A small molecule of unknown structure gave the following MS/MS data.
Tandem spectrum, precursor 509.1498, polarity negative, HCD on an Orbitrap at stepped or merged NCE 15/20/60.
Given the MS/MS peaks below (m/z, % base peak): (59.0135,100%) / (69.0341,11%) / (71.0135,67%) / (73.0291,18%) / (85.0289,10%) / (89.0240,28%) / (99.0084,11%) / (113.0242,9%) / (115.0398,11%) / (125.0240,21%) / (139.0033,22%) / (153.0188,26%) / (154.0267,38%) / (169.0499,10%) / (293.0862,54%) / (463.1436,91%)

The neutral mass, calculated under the [M+HCOO]- assumption, is 509.1498 - 44.9982 = 464.1516 Da.
Searched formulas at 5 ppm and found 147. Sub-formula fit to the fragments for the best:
C20H29FO9S -0.1 ppm, 100%
C16H20N10O7 -0.1 ppm, 100%
C25H30Cl2O4 -1.1 ppm, 100%
C19H28O13 -3.0 ppm, 100%
Candidate C19H28O13 preferred (-3.0 ppm, RDBE 6); candidates such as C16H20N10O7 achieve the same coverage only with more heteroatom kinds.
Fragment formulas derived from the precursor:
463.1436 C19H27O13-, loss of formic acid from the adduct (CH2O2)
293.0862 C11H17O9-, loss of C9H12O6
154.0267 C7H6O4-, loss of C13H23O11
153.0188 C7H5O4-, loss of C13H24O11
89.0240 C3H5O3-, loss of C17H24O12
71.0135 C3H3O2-, loss of C17H26O13
59.0135 C2H3O2-, loss of C18H26O13; acetate or sugar cross-ring ion
Rough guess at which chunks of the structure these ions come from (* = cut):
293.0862 *C1OC(COC2OCC(O)(CO)C2O)C(O)C(O)C1O
71.0135 *CC(*)(O)CO
The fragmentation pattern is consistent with COc1cc(OC2OC(COC3OCC(O)(CO)C3O)C(O)C(O)C2O)cc(OC)c1O, formula C19H28O13.
Compound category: Carbohydrates and carbohydrate conjugates
